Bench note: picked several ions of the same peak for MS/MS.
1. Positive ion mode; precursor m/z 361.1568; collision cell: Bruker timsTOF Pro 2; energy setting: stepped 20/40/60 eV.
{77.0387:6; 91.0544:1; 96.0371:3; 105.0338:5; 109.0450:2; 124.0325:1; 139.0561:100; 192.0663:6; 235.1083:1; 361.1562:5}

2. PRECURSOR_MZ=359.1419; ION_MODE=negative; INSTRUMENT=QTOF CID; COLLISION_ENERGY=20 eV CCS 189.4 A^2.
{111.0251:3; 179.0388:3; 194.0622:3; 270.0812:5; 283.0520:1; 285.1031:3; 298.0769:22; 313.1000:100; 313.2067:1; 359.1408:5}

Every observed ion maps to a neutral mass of 360.1495 from 361.1568 as [M+H]+; 360.1492 from 359.1419 as [M-H]-.
FORMULA: C19H21FN2O4
FRAGMENTS: from the [M+H]+ precursor, 139.0561 C8H8FO+, 105.0338 C7H5O+, 77.0387 C6H5+
SMILES: O=C(Nc1cccc(C(=O)N(C)Cc2ccc(OC)c(F)c2)c1)OCC
